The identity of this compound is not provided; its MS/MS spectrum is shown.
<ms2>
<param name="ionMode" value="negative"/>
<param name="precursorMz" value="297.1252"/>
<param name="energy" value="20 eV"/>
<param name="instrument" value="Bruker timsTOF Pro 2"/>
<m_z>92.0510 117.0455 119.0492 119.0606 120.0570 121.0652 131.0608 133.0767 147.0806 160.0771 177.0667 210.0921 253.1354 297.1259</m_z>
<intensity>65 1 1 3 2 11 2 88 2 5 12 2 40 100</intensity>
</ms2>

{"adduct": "[M-H]-", "neutral_mass": "298.1317", "precursor_ion": "C17H17N2O3-", "fragments": "253.1354 C16H17N2O-; 133.0767 C8H9N2-; 92.0510 C6H6N-", "neutral_losses": "CO2 (carbon dioxide) to 253.1354", "formula": "C17H18N2O3", "rdbe": "10", "groups": "carboxylic acid, tertiary amine, benzene ring, pyridine", "smiles": "Cc1ccc2c(c1)CN(Cc1ncccc1C(=O)O)CCO2", "name": "2-[(7-methyl-2,3,4,5-tetrahydro-1,4-benzoxazepin-4-yl)methyl]pyridine-3-carboxylic acid"}
